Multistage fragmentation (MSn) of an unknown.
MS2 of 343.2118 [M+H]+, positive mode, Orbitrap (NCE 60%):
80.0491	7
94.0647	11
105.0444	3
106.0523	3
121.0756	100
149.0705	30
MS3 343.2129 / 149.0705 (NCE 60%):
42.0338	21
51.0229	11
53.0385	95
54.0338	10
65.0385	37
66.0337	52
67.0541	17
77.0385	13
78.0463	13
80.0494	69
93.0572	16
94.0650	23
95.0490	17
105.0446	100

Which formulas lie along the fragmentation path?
C19H27N4O2+, minus C11H18N2O gives C8H9N2O+
- Based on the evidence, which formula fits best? C19H26N4O2
- Elucidated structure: Cc1ccc(C(CNC(=O)c2cnn(C)c2C2CC2)N2CCCC2)o1
